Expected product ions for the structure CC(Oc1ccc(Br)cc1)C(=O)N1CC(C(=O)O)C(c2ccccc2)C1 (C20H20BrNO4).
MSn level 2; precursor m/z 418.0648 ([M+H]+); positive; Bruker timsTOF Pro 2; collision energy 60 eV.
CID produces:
m 5–30 %: [115.055 [C9H7+] 218.119 [C13H16NO2+] 127.055 [C10H7+] 128.062 [C10H8+] 104.061 [C8H8+] 144.057 [C10H8O+]]
s > 30 %: [129.070 [C10H9+] 120.058 [C8H8O+] 119.074 [C8H9N+] 91.055 [C7H7+] 146.097 [C10H12N+] 154.950 [C6H4Br+] 145.065 [C10H9O+] 144.082 [C10H10N+] 117.071 [C9H9+] 170.981 [C7H8Br+]]
CCS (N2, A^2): 192.2
